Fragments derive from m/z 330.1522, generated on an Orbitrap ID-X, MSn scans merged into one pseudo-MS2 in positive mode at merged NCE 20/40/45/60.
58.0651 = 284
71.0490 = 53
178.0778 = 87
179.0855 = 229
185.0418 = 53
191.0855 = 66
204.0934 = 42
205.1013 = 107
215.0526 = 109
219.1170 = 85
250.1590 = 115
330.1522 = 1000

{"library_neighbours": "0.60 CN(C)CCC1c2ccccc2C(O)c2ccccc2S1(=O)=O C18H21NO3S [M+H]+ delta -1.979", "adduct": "[M+H]+", "candidate_formulas": "C19H23NO2S (-0.1 ppm), C14H26F3NS2 (-2.9 ppm), C13H29Cl2N3S (-3.0 ppm); 21 CHNOPSFCl formulas within 5 ppm", "formula": "C19H23NO2S", "fragments": "250.1590 C18H20N+, 219.1170 C17H15+, 215.0526 C13H11OS+, 205.1013 C16H13+, 191.0855 C15H11+, 179.0855 C14H11+, 178.0778 C14H10+, 58.0651 C3H8N+", "groups": "sulfone, tertiary amine, benzene ring", "smiles": "CN(C)CCCC1c2ccccc2-c2ccccc2CS1(=O)=O", "name": "3-(6,6-dioxido-5,7-dihydrodibenzo[c,e]thiepin-5-yl)-N,N-dimethyl-1-propanamine"}
